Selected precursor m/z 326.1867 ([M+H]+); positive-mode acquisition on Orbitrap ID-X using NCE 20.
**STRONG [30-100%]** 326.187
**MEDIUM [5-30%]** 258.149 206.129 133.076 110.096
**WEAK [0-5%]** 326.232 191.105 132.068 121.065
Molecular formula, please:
C19H23N3O2
Proposed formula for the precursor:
C19H24N3O2+
Detected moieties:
amide; benzene ring; pyridine
Elucidated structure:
CC(C)c1ccc(OCC(=O)NC2CN(c3ccccn3)C2)cc1
